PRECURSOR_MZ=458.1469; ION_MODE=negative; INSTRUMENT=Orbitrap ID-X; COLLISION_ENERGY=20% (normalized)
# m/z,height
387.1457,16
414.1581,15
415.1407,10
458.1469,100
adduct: [M-H]-
neutral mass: 459.1543
candidate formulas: C24H21N5O5 (-0.2 ppm), C12H27ClF4N7O3P (+0.9 ppm), C18H27Cl2N7O3 (-2.3 ppm), C15H30ClN5O7S (-2.8 ppm), C12H29F3N5O6PS (+2.9 ppm); 122 CHNOPSFCl formulas within 5 ppm
formula: C24H21N5O5
fragments: 415.1407 C23H19N4O4-; 414.1581 C23H20N5O3-; 387.1457 C22H19N4O3-
rdbe: 17
smiles: CC1(c2cccc(CNC(=O)CN3C(=O)Cn4c(cc5ccccc54)C3=O)c2)NC(=O)NC1=O
